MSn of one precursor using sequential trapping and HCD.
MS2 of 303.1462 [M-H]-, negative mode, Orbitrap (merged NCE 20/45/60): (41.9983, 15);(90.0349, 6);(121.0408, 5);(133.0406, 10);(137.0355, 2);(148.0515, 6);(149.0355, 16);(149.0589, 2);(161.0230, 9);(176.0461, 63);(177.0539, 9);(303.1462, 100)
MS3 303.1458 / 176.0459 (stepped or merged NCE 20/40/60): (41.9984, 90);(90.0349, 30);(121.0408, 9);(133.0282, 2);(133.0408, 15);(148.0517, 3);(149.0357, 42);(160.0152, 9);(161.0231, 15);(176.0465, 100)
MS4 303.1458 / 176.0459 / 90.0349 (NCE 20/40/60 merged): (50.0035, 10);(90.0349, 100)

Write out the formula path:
C15H19N4O3-, minus C7H13NO gives C8H6N3O2-, minus C2H2N2O2 gives C6H4N-
formula: C15H20N4O3
smiles: CC1CCN(C(=O)C(=O)N2CCc3c(nc[nH]c3=O)C2)CC1
